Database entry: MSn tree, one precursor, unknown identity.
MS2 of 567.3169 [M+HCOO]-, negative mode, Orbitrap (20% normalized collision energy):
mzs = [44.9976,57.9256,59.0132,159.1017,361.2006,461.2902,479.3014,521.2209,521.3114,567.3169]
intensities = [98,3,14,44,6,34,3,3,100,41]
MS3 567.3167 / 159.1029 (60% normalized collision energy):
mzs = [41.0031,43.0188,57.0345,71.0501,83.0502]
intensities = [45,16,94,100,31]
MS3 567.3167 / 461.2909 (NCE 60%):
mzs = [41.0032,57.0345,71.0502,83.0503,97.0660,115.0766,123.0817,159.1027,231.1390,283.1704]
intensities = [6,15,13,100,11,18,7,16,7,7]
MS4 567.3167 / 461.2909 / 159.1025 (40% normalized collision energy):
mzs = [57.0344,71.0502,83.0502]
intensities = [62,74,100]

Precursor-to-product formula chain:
C30H47O10-, minus C22H32O7 gives C8H15O3-
C30H47O10-, minus C3H6O4 gives C27H41O6-, minus C19H26O3 gives C8H15O3-
{"formula": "C29H46O8", "class": "Lipids and lipid-like molecules / Steroids and steroid derivatives", "smiles": "CC(=O)OC1CC2(C)C(CC1O)C(=O)C=C1C2CCC2(C)C(C(C)(O)C(O)CCC(C)(C)O)CCC12O", "name": "2-O-Acetyl-20-hydroxyecdysone", "main_genus": "Rhaponticum"}
